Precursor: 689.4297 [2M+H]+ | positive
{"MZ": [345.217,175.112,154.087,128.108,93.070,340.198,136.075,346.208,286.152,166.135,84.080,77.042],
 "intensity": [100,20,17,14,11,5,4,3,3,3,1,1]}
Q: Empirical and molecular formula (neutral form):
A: C20H28N2O3
Q: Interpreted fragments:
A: 345.217 C20H29N2O3+, 175.112 C12H15O+, 154.087 C8H12NO2+, 136.075 C8H10NO+, 128.108 C7H14NO+, 93.070 C7H9+
Q: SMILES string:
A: COc1ccc2c(c1)CCCC2CNC(=O)N1C2CCC1CC(O)C2
Q: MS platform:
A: Bruker timsTOF Pro 2
Q: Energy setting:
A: stepped 20/40/60 eV
Q: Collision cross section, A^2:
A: 266.8
